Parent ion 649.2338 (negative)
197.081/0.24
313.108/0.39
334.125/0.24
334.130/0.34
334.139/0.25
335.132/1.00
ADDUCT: [2M-H]-
NEUTRAL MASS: 325.1209
FORMULA: C13H19N5O3S
INSTRUMENT: Bruker timsTOF Pro 2
COLLISION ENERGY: 40 eV
CCS: 274.1
